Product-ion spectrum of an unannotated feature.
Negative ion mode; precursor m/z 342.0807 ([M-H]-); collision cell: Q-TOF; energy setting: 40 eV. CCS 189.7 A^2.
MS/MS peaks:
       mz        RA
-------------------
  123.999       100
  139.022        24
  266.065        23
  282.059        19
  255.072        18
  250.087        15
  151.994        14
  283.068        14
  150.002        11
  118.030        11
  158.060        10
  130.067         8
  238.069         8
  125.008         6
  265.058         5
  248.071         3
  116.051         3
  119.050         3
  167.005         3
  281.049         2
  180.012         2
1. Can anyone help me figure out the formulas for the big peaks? 266.065 C16H12NOS-; 139.022 C7H7OS-; 123.999 C6H4OS-
2. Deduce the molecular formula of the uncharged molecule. C18H17NO4S
3. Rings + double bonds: 11
4. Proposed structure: C(=O)(c1ccc(S(C)=O)cc1)N1Cc2ccccc2CC1C(=O)O
